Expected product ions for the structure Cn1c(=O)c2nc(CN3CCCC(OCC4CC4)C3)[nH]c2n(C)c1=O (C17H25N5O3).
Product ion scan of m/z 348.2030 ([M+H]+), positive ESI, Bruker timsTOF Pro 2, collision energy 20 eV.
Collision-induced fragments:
# tall [>30%]
156.1389,168.1389,193.0728,247.1197,348.2041
# medium [5-30%]
84.0811,276.1464,294.1566
